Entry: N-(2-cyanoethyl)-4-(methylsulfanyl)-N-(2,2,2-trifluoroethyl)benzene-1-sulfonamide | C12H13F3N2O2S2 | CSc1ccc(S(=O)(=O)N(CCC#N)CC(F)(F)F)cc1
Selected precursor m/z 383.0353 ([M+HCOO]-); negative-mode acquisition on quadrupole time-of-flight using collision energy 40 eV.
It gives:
186.9894 17
205.0173 28
268.9772 7
284.0036 100
